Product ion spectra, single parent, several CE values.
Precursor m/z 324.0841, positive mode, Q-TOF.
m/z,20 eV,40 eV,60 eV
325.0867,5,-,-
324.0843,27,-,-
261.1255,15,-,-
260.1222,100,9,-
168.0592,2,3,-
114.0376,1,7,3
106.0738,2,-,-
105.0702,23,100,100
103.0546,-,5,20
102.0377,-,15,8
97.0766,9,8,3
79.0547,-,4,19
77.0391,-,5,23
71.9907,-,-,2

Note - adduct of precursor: [M+H]+
Formula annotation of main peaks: 105.0702 C8H9+; 103.0546 C8H7+; 79.0547 C6H7+; 77.0391 C6H5+
Elemental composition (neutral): C14H17N3O2S2
Deduced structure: Cc1ccccc1CS(=O)(=O)c1nnc(N2CCCC2)s1
